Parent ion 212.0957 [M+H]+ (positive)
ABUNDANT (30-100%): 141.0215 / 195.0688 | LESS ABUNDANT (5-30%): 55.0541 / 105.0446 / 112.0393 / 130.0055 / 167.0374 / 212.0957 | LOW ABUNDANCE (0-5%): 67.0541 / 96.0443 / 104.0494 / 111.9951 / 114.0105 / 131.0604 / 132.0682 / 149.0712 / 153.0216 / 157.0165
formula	C10H14ClN3
precursor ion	C10H15ClN3+
fragments	195.0688 C10H12ClN2+; 167.0374 C8H8ClN2+; 141.0215 C6H6ClN2+; 131.0604 C8H7N2+; 105.0446 C6H5N2+; 55.0541 C4H7+
neutral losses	H3N (ammonia) to 195.0688
class	Organonitrogen compounds / Amines
smiles	NC1CCN(c2cccc(Cl)n2)CC1
instrument	Orbitrap ID-X
collision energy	merged NCE 20/30/60
